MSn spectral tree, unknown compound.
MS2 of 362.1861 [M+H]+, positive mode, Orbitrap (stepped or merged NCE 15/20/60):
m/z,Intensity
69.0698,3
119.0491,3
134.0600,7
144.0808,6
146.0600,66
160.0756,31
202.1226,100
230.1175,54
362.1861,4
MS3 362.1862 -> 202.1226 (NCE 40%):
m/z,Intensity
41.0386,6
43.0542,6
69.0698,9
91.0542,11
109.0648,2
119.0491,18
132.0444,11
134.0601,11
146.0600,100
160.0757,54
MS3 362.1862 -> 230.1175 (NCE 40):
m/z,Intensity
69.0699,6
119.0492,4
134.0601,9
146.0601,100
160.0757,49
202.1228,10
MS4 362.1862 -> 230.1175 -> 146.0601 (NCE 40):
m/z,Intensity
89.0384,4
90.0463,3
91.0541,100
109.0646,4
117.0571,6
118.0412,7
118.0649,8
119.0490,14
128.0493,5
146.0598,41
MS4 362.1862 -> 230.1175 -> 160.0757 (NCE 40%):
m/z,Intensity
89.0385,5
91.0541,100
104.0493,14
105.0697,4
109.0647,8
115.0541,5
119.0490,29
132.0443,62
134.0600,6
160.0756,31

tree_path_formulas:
C22H24N3O2+ -(C9H8N2O)-> C13H16NO+
C22H24N3O2+ -(C8H8N2)-> C14H16NO2+ -(C5H8O)-> C9H8NO+
C22H24N3O2+ -(C8H8N2)-> C14H16NO2+ -(C4H6O)-> C10H10NO+
FORMULA	C22H23N3O2
SMILES	CC(C)CC(C(=O)Nc1cccc2[nH]ccc12)N1Cc2ccccc2C1=O
